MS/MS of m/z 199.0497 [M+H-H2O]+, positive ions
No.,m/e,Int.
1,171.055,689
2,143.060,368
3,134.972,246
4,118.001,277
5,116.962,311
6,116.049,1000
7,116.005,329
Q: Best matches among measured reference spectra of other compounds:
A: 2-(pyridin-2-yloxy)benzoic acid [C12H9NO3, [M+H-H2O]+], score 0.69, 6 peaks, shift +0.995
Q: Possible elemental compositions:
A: C9H10F2N2S (-1.3 ppm), C11H8N2O3 (-2.3 ppm), C6H8F4N2O2 (+3.7 ppm); 6 CHNOPSFCl formulas within 5 ppm
Q: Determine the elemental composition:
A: C11H8N2O3
Q: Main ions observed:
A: 171.055 C10H7N2O+, 143.060 C9H7N2+
Q: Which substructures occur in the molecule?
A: carboxylic acid; pyridine
Q: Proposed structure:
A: O=C(O)c1ccc(-c2ccccn2)[nH]c1=O
Q: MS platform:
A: Orbitrap ID-X
Q: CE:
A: NCE 30
